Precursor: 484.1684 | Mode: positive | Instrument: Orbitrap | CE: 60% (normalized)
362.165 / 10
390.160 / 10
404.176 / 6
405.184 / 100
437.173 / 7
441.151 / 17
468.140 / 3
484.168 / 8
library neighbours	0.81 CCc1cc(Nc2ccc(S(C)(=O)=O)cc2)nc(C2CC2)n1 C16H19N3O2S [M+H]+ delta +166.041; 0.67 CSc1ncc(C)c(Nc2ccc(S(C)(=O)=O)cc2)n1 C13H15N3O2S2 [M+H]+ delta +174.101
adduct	[M+H]+
formula	C28H25N3O3S
class	Organoheterocyclic compounds > Azoles > Imidazoles
smiles	c1c(-c2c(-c3ccncc3)nc(-c3ccc(S(C)(=O)=O)cc3C)n2C)ccc2cc(OC)ccc12
